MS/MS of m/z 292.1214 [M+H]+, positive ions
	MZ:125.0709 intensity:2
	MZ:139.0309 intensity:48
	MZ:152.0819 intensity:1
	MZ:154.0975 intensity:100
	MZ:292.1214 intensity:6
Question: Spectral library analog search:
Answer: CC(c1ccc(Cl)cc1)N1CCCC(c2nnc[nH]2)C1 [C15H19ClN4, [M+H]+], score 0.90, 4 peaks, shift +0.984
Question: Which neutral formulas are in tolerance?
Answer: C15H18ClN3O (+1.0 ppm), C14H18N3O2P (+1.6 ppm), C13H14FN5O2 (+3.3 ppm); 14 CHNOPSFCl formulas within 5 ppm
Question: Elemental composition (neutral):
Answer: C15H18ClN3O
Question: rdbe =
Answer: 8
Question: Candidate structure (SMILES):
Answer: CC(c1ccc(Cl)cc1)N1CCc2c(n(C)[nH]c2=O)C1
Question: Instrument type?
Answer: Orbitrap ID-X
Question: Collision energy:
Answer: NCE 15
